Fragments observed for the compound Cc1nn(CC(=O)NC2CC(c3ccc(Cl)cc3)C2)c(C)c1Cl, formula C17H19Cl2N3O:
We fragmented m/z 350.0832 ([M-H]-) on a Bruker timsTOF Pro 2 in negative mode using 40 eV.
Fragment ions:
strong (>30%): 129.0226 [C5H6ClN2-] 143.0379 [C6H8ClN2-] 169.0169 [C7H6ClN2O-] 212.0590 [C9H11ClN3O-]
medium (5-30%): 102.0116 107.0617 [C6H7N2-] 133.0398 [C7H5N2O-]
weak (<5%): 78.0336 [C5H4N-] 141.0233 [C6H6ClN2-]
Ion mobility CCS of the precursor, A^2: 191.8
